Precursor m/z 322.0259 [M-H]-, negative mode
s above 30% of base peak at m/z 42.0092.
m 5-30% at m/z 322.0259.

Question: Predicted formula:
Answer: C13H11Cl2N5O
Question: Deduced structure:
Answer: Cn1nnnc1NCc1ccc(-c2ccc(Cl)cc2Cl)o1
Question: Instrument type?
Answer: Orbitrap ID-X
Question: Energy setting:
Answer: NCE 20%
